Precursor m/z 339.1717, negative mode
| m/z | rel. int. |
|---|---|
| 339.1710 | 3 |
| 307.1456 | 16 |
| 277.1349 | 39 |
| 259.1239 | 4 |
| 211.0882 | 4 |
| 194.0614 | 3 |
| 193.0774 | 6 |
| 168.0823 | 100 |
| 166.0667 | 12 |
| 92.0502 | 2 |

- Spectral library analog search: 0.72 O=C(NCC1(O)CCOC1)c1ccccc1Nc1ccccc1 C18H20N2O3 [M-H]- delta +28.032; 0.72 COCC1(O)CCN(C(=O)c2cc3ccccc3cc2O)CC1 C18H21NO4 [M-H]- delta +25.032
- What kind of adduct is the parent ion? [M-H]-
- Which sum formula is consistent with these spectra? C20H24N2O3
- Give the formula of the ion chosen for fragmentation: C20H23N2O3-
- Contained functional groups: amide; methoxy; aniline nitrogen; benzene ring
- Please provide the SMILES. COC1(CNC(=O)c2ccccc2Nc2ccccc2)CCOCC1
- MS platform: Bruker timsTOF Pro 2
- Collision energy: 40 eV
- CCS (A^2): 183.6
